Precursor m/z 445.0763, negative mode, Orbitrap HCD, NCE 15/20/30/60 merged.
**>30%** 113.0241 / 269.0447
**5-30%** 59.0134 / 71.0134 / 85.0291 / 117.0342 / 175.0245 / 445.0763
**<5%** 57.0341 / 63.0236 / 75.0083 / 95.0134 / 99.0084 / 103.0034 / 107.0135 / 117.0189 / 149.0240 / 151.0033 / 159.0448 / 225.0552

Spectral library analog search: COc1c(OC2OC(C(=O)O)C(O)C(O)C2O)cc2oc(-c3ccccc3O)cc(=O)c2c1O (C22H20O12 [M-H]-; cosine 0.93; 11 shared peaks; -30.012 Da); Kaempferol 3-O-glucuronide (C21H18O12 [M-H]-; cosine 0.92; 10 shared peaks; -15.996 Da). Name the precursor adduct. [M-H]-. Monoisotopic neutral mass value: 446.0849. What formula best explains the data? C21H18O11. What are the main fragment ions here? 269.0447 C15H9O5-; 175.0245 C6H7O6-; 113.0241 C5H5O3-; 85.0291 C4H5O2-; 59.0134 C2H3O2-. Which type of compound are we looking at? Phenylpropanoids and polyketides > Flavonoids > Flavonoid glycosides. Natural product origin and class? Shikimates and Phenylpropanoids; Flavonoids. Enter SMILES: O1C(Oc2cc(O)c3c(=O)cc(-c4ccc(O)cc4)oc3c2)C(O)C(O)C(O)C1C(=O)O. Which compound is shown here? apigenin-7-O-glucuronide. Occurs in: Tanacetum parthenium, Scutellaria baicalensis, Scutellaria albida, Salvia fruticosa and others.
